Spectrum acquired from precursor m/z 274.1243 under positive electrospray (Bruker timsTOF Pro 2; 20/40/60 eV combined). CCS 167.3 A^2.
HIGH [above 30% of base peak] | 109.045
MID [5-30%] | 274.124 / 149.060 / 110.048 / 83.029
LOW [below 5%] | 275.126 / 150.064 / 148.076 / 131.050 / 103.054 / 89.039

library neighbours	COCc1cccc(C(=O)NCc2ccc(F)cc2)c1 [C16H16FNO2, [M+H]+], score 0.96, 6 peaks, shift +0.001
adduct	[M+H]+
neutral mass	273.1165
formula	C16H16FNO2
smiles	Cc1ccc(C(=O)NCc2ccc(F)cc2)cc1CO
